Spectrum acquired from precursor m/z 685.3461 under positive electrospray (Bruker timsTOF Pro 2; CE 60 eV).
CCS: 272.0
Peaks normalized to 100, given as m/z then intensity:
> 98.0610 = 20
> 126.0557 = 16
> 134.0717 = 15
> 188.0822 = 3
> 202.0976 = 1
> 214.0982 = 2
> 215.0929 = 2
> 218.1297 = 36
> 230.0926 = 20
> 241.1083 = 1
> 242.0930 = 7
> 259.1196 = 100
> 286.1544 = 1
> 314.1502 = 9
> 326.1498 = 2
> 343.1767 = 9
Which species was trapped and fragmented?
[2M+H]+
Q: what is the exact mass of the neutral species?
342.1692
What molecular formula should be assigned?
C18H22N4O3
Canonical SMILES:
CC(C)(C)c1nc(-c2ccc(NC(=O)C3CCC(=O)NC3)cc2)no1
